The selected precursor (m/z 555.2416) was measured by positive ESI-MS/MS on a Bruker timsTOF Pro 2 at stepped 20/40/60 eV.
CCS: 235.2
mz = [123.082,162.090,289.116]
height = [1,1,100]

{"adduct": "[2M+Na]+", "neutral_mass": "266.1267", "formula": "C13H18N2O4", "fragments": "289.116 C13H18N2NaO4+", "rdbe": "6", "groups": "carboxylic acid; amide", "smiles": "C(=O)(NC1CCCCCC1C(=O)O)c1cc(C)no1", "name": "2-(3-methyl-1,2-oxazole-5-amido)cycloheptane-1-carboxylic acid"}
